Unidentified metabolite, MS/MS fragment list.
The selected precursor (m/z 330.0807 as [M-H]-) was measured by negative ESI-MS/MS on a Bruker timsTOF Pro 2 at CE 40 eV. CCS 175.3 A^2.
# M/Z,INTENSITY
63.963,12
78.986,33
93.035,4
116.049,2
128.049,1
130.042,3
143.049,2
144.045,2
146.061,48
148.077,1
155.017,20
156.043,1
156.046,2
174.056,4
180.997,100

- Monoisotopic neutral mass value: 331.0878
- Report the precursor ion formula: C17H16NO4S-
- MolecularFormula: C17H17NO4S
- Annotated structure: CS(=O)(=O)c1ccccc1C(=O)NC1c2ccccc2CC1O
- Chemical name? N-(2-hydroxy-2,3-dihydro-1H-inden-1-yl)-2-methanesulfonylbenzamide
